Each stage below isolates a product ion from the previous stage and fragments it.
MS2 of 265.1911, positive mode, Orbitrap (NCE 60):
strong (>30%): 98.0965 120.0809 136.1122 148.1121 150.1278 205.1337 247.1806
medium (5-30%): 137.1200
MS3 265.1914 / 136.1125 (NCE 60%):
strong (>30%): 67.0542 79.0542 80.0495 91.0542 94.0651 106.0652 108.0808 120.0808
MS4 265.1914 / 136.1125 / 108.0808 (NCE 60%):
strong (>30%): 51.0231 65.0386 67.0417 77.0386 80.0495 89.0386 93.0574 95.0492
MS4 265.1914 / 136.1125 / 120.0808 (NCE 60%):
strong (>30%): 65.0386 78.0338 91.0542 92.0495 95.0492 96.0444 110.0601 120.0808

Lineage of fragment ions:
C15H25N2O2+, minus C6H11NO2 gives C9H14N+, minus C2H4 gives C7H10N+
C15H25N2O2+, minus C6H11NO2 gives C9H14N+, minus CH4 gives C8H10N+
1. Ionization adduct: [M+H]+
2. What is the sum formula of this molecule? C15H24N2O2
3. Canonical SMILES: N12CC3CCC[N+]4([O-])CCCC(C1CCCC2=O)C34
4. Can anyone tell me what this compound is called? Oxymatrine
